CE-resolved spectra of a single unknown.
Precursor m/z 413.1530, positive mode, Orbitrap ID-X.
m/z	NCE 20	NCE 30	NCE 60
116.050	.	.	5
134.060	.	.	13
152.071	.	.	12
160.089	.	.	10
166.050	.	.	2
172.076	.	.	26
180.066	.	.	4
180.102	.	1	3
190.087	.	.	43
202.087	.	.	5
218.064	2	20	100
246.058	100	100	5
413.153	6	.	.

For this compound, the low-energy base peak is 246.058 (C13H12NO2S+) and the high-energy base peak is 218.064 (C12H12NOS+).
{"adduct": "[M+H]+", "fragments": "246.058 C13H12NO2S+, 218.064 C12H12NOS+, 190.087 C11H12NO2+, 172.076 C11H10NO+, 152.071 C8H10NO2+, 134.060 C8H8NO+", "formula": "C22H24N2O4S", "name": "ethyl 5-{[(7-methoxy-4-methyl-2-quinolinyl)sulfanyl]acetyl}-2,4-dimethyl-1H-pyrrole-3-carboxylate", "smiles": "c1(SCC(=O)c2[nH]c(C)c(C(=O)OCC)c2C)cc(C)c2ccc(OC)cc2n1"}
